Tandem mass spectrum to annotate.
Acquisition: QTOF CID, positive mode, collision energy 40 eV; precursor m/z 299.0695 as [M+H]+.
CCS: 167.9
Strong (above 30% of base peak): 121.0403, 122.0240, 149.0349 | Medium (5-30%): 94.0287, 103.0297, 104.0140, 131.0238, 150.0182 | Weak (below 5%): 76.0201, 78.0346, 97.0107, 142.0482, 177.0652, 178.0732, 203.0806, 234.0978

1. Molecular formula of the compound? C12H14N2O5S
2. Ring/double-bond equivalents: 7
3. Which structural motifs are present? carboxylic acid, amide, pyridine
4. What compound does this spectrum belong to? 6-[(3-methyl-1,1-dioxo-1lambda6-thiolan-3-yl)carbamoyl]pyridine-2-carboxylic acid
5. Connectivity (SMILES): S1(=O)(=O)CCC(C)(NC(=O)c2cccc(C(=O)O)n2)C1
